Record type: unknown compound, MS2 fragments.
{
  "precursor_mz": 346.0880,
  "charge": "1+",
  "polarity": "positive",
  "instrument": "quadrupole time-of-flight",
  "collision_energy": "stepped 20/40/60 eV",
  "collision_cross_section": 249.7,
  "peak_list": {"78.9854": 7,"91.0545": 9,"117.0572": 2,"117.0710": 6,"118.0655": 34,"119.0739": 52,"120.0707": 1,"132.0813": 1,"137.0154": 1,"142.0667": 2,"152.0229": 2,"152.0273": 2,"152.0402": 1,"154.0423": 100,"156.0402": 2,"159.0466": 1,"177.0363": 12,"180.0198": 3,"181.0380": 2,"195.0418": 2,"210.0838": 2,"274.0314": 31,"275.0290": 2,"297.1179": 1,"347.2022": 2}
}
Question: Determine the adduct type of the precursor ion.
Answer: [M+H]+
Question: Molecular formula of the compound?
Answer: C15H20ClNO4S
Question: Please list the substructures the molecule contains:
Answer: amide, benzene ring, morpholine, aryl chloride
Question: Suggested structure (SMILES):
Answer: CC1(C)COC(c2cccc(Cl)c2)CN1C(=O)CS(C)(=O)=O
Question: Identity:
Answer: 1-[2-(3-chlorophenyl)-5,5-dimethylmorpholin-4-yl]-2-methanesulfonylethan-1-one
